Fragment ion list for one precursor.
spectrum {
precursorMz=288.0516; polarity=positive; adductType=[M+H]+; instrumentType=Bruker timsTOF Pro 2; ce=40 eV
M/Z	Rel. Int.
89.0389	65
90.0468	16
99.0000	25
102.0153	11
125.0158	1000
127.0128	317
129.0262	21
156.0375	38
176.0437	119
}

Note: [M+H]+ assumed; M = 288.0516 - 1.0073 = 287.0443 Da.
Elemental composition C12H9ClF3N3 (+2.1 ppm, RDBE 8), picked from 44 formulas within 10 ppm.
Working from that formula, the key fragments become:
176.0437 C6H5F3N3+, loss of C6H5Cl
156.0375 C6H4F2N3+, loss of C6H6ClF
125.0158 C7H6Cl+, loss of C5H4F3N3; chlorobenzyl
89.0389 C7H5+, loss of C5H5ClF3N3
Fragment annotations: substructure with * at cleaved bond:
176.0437 *CNc1nccc(C(F)(F)F)n1
125.0158 *Cc1ccccc1Cl
89.0389 *Cc1ccccc1*
Annotation: FC(F)(F)c1ccnc(NCc2ccccc2Cl)n1, C12H9ClF3N3
